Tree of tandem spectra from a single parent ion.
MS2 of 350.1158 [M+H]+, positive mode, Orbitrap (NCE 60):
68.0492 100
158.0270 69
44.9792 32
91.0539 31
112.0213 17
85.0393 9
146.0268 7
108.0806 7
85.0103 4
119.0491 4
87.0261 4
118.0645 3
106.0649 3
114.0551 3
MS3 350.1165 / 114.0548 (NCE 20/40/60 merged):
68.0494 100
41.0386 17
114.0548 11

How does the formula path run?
C16H20N3O4S+, minus C11H12N2O2S gives C5H8NO2+
- Deduce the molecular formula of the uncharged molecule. C16H19N3O4S
- Chemical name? cephradine
- Can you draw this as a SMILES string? CC1=C(C(=O)O)N2C(=O)C(NC(=O)C(N)C3=CCC=CC3)C2SC1
